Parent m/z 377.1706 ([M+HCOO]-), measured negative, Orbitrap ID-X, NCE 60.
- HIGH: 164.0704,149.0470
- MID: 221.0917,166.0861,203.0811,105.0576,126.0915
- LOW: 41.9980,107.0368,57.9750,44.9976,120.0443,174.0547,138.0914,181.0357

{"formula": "C18H24N2O4", "smiles": "COC(=O)c1ccc(NC(=O)CNC(=O)C2CCCCC2)c(C)c1"}
